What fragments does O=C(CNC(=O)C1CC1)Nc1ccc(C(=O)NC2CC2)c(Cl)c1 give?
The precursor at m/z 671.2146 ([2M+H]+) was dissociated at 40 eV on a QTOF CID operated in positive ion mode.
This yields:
98.061:9 126.056:18 154.006:67 211.063:40 279.053:100
Ion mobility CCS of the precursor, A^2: 250.1
